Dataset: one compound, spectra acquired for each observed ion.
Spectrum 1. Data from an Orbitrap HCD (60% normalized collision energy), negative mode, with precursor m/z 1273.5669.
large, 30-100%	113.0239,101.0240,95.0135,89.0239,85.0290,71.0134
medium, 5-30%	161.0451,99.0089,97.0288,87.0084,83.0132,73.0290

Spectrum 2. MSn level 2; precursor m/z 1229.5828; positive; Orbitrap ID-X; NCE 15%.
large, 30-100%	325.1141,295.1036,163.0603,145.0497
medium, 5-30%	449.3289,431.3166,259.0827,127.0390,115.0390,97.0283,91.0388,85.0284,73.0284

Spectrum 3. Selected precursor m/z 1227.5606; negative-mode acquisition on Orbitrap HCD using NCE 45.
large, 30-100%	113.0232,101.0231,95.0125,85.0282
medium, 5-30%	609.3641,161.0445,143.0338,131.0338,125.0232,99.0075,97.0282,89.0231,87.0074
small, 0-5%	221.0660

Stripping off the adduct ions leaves 1228.5687 from 1273.5669 as [M+HCOO]-; 1228.5755 from 1229.5828 as [M+H]+; 1228.5679 from 1227.5606 as [M-H]-.
Based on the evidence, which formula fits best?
C56H92O29
MS2 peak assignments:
from the [M+H]+ precursor, 449.3289 C27H45O5+, 325.1141 C12H21O10+, 295.1036 C11H19O9+, 163.0603 C6H11O5+, 145.0497 C6H9O4+
State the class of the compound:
Steroidal glycosides
Which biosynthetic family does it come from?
Terpenoids / Steroids / Spirostane steroids
Tentative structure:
CC1CCC2(OC1)OC1C(O)C3C4CCC5CC(OC6OC(CO)C(OC7OC(CO)C(O)C(OC8OCC(O)C(O)C8O)C7OC7OC(CO)C(O)C(OC8OC(CO)C(O)C(O)C8O)C7O)C(O)C6O)C(O)CC5(C)C4CCC3(C)C1C2C
Name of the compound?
Digitonin
